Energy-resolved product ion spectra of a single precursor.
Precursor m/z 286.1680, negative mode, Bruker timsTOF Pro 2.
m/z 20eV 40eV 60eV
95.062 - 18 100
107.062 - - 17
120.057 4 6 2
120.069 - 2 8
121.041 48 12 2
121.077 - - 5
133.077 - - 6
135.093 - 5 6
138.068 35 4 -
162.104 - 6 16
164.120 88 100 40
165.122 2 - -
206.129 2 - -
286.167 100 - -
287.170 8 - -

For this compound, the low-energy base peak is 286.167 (C15H20N5O-) and the high-energy base peak is 95.062 (C5H7N2-).
{"adduct": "[M-H]-", "fragments": "164.120 C9H14N3-; 162.104 C9H12N3-; 138.068 C6H8N3O-; 121.041 C6H5N2O-; 107.062 C6H7N2-; 95.062 C5H7N2-", "formula": "C15H21N5O", "name": "3-(1H-imidazol-4-yl)-1-[3-(3-methyl-1H-pyrazol-5-yl)piperidin-1-yl]propan-1-one", "smiles": "Cc1cc(C2CCCN(C(=O)CCc3c[nH]cn3)C2)[nH]n1"}
